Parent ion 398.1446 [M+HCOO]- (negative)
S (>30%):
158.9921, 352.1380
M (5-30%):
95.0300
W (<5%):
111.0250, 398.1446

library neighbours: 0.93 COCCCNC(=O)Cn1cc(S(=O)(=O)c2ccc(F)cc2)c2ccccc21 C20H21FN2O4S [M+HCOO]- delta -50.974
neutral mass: 353.1461
candidate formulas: C18H24FNO3S (+0.9 ppm), C8H22F3N7O3S (+2.0 ppm), C18H21F2NO4 (+7.2 ppm); 55 CHNOPSFCl formulas within 10 ppm
formula: C18H24FNO3S
fragments: 352.1380 C18H23FNO3S-, 158.9921 C6H4FO2S-, 95.0300 C6H4F-
smiles: c1cc(S(=O)(=O)CC(C)C(=O)NCCC2=CCCCC2)ccc1F
instrument: Bruker timsTOF Pro 2
collision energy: 20/40/60 eV combined
ccs: 187.2
